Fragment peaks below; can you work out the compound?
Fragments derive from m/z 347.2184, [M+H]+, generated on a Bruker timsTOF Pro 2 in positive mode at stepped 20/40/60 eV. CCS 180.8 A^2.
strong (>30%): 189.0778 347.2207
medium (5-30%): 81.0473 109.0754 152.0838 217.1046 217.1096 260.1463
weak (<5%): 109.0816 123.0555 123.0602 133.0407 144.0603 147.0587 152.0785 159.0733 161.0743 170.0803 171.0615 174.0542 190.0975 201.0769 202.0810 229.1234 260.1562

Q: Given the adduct [M+H]+, what is the neutral mass? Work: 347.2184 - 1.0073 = 346.2111 Da.
Neutral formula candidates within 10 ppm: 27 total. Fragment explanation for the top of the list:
C17H26N6O2 -1.7 ppm, 79%
C14H27FN6O3 -5.0 ppm, 59%
C15H25F3N6 +5.3 ppm, 67%
C15H31N4O3P -6.5 ppm, 71%
C16H31ClN4O2 -7.0 ppm, 58%
The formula C17H26N6O2 best accounts for the observed fragments, at -1.7 ppm and RDBE 8.
Subformula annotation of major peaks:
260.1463 C13H18N5O+, loss of C4H9NO
123.0555 C6H7N2O+, loss of C11H20N4O
109.0754 C6H9N2+, loss of C11H18N4O2
Formula C17H26N6O2 - structure CCn1nccc1CN(C)C(=O)c1nn(C)cc1CN1CCC(O)C1.
